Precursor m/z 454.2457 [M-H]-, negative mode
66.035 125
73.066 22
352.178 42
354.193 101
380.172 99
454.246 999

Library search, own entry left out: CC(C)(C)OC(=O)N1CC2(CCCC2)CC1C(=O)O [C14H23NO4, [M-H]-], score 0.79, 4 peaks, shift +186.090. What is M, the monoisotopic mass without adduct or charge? 455.2533. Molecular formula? C24H33N5O4. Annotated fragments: 380.172 C20H22N5O3-; 354.193 C19H24N5O2-; 352.178 C19H22N5O2-; 66.035 C4H4N-. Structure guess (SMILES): Cc1cc(N2CCN(C3CC(C(=O)O)N(C(=O)OC(C)(C)C)C3)CC2)n(-c2ccccc2)n1. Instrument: Orbitrap ID-X. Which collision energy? 20% (normalized).
